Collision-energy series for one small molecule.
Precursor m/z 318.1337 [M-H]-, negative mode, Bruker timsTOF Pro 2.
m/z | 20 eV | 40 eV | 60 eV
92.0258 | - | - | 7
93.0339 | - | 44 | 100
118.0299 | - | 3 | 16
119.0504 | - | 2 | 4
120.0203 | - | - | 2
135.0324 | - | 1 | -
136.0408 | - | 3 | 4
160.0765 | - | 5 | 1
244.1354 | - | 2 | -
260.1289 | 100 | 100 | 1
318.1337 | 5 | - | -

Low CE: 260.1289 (C15H18NO3-) most intense. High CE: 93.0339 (C6H5O-) most intense.
Question: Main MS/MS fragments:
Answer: 260.1289 C15H18NO3-, 118.0299 C7H4NO-, 93.0339 C6H5O-
Question: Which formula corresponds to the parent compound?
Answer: C17H21NO5
Question: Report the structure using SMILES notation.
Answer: CC1(NC(=O)c2ccc(OCC(=O)O)cc2)CCOC1C1CC1
